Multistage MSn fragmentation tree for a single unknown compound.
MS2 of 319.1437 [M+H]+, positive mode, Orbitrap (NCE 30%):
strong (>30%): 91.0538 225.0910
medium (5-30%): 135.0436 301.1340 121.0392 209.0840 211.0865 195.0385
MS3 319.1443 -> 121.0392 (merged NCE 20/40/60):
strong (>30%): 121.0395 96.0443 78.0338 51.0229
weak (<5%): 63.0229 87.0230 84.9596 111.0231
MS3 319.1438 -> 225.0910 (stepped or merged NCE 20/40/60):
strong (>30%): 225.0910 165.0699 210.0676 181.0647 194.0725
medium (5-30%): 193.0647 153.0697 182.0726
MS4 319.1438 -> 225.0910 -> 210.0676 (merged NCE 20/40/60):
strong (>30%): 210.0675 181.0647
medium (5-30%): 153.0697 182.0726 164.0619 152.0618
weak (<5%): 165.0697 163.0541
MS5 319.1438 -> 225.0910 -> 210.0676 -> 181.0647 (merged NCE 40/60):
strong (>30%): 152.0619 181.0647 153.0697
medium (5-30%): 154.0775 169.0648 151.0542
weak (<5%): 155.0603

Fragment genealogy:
C20H19N2O2+ -(C14H14O)-> C6H5N2O+
C20H19N2O2+ -(C5H6N2)-> C15H13O2+ -(CH3)-> C14H10O2+ -(CHO)-> C13H9O+
1. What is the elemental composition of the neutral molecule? C20H18N2O2
2. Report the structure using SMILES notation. COc1cccc(C(=O)N(Cc2ccccc2)c2ccccn2)c1
